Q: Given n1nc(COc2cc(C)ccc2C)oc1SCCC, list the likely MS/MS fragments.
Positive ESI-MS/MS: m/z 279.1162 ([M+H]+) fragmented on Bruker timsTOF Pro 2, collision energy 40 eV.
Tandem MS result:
79.0542 [20] [C6H7+] 82.0162 [18] [C3H2N2O+] 105.0702 [84] [C8H9+] 116.0043 [57] [C3H4N2OS+] 117.0575 [17] 123.0807 [22] [C8H11O+] 135.0810 [100] [C9H11O+] 160.0764 [33]
Ion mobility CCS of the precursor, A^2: 166.0
